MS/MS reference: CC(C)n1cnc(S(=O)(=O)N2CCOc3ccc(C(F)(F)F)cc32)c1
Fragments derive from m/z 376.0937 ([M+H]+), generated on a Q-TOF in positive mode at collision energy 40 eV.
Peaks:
INTENSE, 30-100%: 203.056
MODERATE, 5-30%: 173.039; 188.032; 202.048
FAINT, 0-5%: 130.992; 134.061; 157.044; 174.052; 250.079
CCS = 177.5
